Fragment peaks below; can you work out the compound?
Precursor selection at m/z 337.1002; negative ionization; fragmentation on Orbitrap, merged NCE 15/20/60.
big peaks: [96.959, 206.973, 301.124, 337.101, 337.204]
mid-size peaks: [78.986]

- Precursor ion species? [M+Cl]-
- What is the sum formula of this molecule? C13H22N2O4S
- Inferred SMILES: CC(=O)N1CCCCC1C(=O)NCC1(S(C)(=O)=O)CC1
